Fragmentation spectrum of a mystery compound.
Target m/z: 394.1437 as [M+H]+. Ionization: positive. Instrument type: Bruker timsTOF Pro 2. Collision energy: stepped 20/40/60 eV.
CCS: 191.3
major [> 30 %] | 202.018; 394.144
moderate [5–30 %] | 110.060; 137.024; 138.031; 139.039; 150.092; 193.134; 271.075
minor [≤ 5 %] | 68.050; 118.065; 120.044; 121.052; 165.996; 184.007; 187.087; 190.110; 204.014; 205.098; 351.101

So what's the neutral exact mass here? 393.1358
Neutral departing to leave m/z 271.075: C7H9NO
Write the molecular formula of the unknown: C18H23N3O5S
Ring/double-bond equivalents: 9
SMILES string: COc1ccccc1N1CCN(C(=O)c2c(C)oc(C)c2S(N)(=O)=O)CC1
